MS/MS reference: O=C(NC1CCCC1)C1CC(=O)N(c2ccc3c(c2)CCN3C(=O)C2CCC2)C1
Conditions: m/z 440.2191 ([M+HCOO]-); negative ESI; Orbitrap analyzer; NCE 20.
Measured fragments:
44.998:100 149.096:7 166.086:41 290.125:8
